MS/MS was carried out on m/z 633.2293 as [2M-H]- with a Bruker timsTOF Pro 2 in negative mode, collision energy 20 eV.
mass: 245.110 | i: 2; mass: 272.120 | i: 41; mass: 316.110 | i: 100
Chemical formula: C16H16FN3O3. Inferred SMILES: O=C(O)C1(C(=O)Nc2cnn(-c3ccccc3F)c2)CCCC1.
